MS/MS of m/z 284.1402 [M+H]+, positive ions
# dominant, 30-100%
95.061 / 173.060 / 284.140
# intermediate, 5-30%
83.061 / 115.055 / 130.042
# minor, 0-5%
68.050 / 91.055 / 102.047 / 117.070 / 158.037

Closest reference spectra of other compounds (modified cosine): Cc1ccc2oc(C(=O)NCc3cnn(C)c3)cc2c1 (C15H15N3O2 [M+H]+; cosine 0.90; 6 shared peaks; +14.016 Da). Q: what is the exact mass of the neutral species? 283.1321. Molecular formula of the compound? C16H17N3O2. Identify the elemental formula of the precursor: C16H18N3O2+. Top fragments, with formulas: 173.060 C11H9O2+; 115.055 C9H7+; 95.061 C5H7N2+; 83.061 C4H7N2+. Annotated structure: o1cc(C(=O)NCc2ccnn2C)c2cc(CC)ccc12. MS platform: Bruker timsTOF Pro 2. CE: 20/40/60 eV combined. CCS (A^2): 175.4.
